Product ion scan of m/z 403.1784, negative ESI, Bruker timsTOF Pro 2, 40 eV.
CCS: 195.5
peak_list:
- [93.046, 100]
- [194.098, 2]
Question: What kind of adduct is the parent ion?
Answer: [M+HCOO]-
Question: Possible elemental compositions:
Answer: C19H23FN4O2 (-0.9 ppm), C13H31ClN4O3S (-1.0 ppm), C10H25F2N8O2P (-1.2 ppm), C13H30N2O7S (+7.9 ppm); 57 CHNOPSFCl formulas within 10 ppm
Question: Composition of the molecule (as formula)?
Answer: C19H23FN4O2
Question: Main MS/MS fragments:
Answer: 93.046 C5H5N2-
Question: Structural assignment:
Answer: c1cc(F)cc(C(C)NC(=O)Nc2cccnc2)c1N1CCC(O)CC1
